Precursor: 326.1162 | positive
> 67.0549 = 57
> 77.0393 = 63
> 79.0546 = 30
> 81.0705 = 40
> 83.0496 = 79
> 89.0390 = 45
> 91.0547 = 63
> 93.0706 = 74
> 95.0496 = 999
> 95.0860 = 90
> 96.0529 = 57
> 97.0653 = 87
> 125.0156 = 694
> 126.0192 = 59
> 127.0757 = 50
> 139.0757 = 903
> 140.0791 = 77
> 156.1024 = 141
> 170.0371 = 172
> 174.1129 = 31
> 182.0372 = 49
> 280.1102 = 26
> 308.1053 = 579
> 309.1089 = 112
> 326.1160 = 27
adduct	[M+H]+
formula	C16H20ClNO4
fragments	308.1053 C16H19ClNO3+, 170.0371 C8H9ClNO+, 139.0757 C8H11O2+, 125.0156 C7H6Cl+, 95.0496 C6H7O+
diagnostic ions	125.0156 = chlorobenzyl, 91.0547 = benzyl/tropylium, 77.0393 = phenyl
smiles	O=C(Cc1ccccc1Cl)NCC(C(=O)O)C1CCOCC1
name	3-[2-(2-chlorophenyl)acetamido]-2-(oxan-4-yl)propanoic acid
instrument	Bruker timsTOF Pro 2
collision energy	20/40/60 eV combined
ccs	171.3
